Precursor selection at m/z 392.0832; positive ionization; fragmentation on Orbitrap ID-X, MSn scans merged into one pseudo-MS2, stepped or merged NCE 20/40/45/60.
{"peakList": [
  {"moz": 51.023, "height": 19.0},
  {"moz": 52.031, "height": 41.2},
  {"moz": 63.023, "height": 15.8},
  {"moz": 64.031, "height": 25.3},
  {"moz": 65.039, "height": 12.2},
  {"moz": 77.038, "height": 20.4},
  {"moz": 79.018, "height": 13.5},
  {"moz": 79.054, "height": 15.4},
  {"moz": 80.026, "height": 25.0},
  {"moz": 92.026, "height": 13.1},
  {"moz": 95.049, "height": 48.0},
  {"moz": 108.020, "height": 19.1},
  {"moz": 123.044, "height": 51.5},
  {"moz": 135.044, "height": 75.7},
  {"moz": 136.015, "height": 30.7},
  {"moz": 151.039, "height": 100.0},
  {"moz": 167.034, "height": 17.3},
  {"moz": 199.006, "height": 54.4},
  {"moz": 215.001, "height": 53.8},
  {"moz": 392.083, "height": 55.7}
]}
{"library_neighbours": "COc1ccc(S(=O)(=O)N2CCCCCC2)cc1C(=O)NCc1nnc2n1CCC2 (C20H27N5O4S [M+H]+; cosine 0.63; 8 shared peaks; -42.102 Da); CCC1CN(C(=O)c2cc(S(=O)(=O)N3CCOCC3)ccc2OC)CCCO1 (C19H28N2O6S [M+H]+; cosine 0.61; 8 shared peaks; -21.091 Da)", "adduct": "[M+H]+", "formula": "C15H21NO7S2", "fragments": "215.001 C8H7O5S+, 199.006 C8H7O4S+, 151.039 C8H7O3+, 136.015 C7H4O3+, 135.044 C8H7O2+, 123.044 C7H7O2+, 95.049 C6H7O+, 52.031 C4H4+", "rdbe": "6", "smiles": "C1CC(S(C)(=O)=O)CCN(S(=O)(=O)c2ccc(OC)c(C(=O)O)c2)C1"}
